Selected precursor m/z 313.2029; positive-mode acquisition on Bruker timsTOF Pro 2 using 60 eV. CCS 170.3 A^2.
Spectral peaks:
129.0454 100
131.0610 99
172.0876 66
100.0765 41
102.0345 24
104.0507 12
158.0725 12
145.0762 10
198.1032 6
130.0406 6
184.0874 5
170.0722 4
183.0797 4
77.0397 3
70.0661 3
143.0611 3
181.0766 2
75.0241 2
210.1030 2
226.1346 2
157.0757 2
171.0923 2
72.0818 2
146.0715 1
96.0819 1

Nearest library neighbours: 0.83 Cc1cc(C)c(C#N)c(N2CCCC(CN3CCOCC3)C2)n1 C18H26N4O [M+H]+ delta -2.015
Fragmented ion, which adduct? [M+H]+
neutral_monoisotopic_mass: 312.1950
Give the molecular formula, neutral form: C18H24N4O
Determine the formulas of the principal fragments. 172.0876 C10H10N3+; 158.0725 C9H8N3+; 131.0610 C8H7N2+; 129.0454 C8H5N2+; 100.0765 C5H10NO+
Structural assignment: c1ccc2ncc(N3CCCC(CN4CCOCC4)C3)nc2c1
Name: 2-{3-[(morpholin-4-yl)methyl]piperidin-1-yl}quinoxaline
